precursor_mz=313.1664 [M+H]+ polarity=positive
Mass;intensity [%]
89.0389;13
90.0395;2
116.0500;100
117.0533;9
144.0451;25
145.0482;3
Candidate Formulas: C14H29FO2S2 (-0.6 ppm), C17H20N4O2 (+1.6 ppm), C13H25FO7 (+2.2 ppm), C16H25ClN2O2 (-4.3 ppm); 30 CHNOPSFCl formulas within 10 ppm
Formula: C17H20N4O2
Precursor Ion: C17H21N4O2+
Fragments: 144.0451 C9H6NO+; 116.0500 C8H6N+
Smiles: O=C(c1ccc2[nH]ccc2c1)N1CCCC(N2CCNC2=O)C1
Instrument: Bruker timsTOF Pro 2
Collision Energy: 60 eV
Ccs: 171.7
